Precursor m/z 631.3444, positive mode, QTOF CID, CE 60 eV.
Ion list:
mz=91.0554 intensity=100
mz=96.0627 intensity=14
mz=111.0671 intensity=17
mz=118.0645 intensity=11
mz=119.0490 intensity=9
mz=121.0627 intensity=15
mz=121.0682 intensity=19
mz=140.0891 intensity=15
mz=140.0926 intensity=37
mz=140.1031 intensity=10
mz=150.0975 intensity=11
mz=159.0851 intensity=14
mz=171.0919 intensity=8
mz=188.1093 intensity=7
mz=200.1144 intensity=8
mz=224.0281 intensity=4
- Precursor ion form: [2M+H]+
- Molecular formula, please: C16H21N5O2
- Major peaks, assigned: 140.0926 C5H10N5+; 111.0671 C4H7N4+; 91.0554 C7H7+
- Functional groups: carboxylic acid, secondary amine, benzene ring
- Which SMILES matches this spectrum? CC(C)(C(=O)O)C(NCc1nnnn1C1CC1)c1ccccc1
